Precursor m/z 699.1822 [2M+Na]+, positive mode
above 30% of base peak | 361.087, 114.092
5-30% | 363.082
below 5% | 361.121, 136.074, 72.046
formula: C15H19ClN4OS
fragments: 114.092 C6H12NO+
smiles: CN(C)C(=O)CCCSc1nnc(-c2cccc(Cl)c2)n1C
instrument: Bruker timsTOF Pro 2
collision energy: 60 eV
ccs: 250.6
